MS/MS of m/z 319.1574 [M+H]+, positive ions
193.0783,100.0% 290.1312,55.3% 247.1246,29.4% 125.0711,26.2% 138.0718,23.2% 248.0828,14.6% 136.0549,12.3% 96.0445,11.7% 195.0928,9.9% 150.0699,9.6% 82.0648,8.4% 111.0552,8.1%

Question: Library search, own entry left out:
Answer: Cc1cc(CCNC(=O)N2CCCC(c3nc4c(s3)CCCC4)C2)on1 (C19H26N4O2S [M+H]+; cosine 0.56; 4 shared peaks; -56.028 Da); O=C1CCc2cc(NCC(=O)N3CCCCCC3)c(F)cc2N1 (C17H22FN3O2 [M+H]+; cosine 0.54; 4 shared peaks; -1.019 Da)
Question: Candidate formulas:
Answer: C11H22F4N4S (0.0 ppm), C16H19FN4O2 (+2.9 ppm), C11H25F2N2O4P (-5.9 ppm), C11H19F5N4O (+7.0 ppm); 38 CHNOPSFCl formulas within 10 ppm
Question: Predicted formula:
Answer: C16H19FN4O2
Question: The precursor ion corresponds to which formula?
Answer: C16H20FN4O2+
Question: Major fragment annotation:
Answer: 290.1312 C15H17FN3O2+; 247.1246 C14H16FN2O+; 193.0783 C10H10FN2O+
Question: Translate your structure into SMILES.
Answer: O=C(NC1C2CNCC21)N1CCN(c2cccc(F)c2)C(=O)C1
Question: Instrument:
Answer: Bruker timsTOF Pro 2
Question: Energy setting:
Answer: 20/40/60 eV combined
Question: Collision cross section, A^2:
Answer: 174.6
